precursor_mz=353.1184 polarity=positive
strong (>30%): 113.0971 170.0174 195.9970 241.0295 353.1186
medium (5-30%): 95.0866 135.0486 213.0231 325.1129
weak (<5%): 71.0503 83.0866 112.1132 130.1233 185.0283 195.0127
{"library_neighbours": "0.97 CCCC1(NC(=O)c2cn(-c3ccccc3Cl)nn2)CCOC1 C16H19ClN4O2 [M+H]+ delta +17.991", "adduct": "[M+H]+", "formula": "C16H18ClFN4O2", "fragments": "241.0295 C9H7ClFN4O+; 113.0971 C7H13O+; 95.0866 C7H11+", "name": "1-(3-chloro-2-fluorophenyl)-N-(3-propyloxolan-3-yl)-1H-1,2,3-triazole-4-carboxamide", "smiles": "O1CCC(CCC)(NC(=O)c2cn(-c3cccc(Cl)c3F)nn2)C1", "instrument": "Bruker timsTOF Pro 2", "collision_energy": "20 eV", "ccs": "183.6"}
